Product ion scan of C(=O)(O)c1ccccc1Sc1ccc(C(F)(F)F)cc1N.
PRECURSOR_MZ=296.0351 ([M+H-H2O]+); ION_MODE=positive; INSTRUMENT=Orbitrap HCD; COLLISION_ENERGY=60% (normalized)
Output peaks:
(174.0154 25)
(199.0442 76)
(217.9879 81)
(227.0398 50)
(228.0269 30)
(248.0336 34)
(249.0173 22)
(256.0222 23)
(263.0552 25)
(264.0634 29)
(276.0288 100)
(296.0343 37)
